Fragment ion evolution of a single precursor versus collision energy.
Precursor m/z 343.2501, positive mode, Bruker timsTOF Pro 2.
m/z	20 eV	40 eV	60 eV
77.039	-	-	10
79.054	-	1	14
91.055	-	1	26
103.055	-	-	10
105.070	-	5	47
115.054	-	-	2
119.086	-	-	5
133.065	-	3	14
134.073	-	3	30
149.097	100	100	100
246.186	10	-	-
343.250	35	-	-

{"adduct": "[M+H]+", "fragments": "149.097 C10H13O+, 134.073 C7H8N3+, 133.065 C9H9O+, 105.070 C8H9+, 91.055 C7H7+, 79.054 C6H7+, 77.039 C6H5+", "formula": "C20H30N4O", "smiles": "C1C(Cn2nc(C)nc2C)CCCN1Cc1cc(C)c(OC)c(C)c1"}
